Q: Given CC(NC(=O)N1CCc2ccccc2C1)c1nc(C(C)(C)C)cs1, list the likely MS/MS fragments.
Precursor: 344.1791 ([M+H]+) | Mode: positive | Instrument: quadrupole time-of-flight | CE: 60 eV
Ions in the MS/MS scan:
91.055; 4 [C7H7+]
105.070; 5 [C8H9+]
112.022; 10 [C5H6NS+]
115.055; 23 [C9H7+]
116.053; 8
117.070; 8 [C9H9+]
134.097; 4 [C9H12N+]
138.038; 18 [C7H8NS+]
140.050; 4 [C10H6N+]
142.066; 39 [C10H8N+]
152.054; 76 [C8H10NS+]
153.061; 100 [C8H11NS+]
160.076; 4 [C10H10NO+]
168.085; 98 [C9H14NS+]
Ion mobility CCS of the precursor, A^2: 186.6
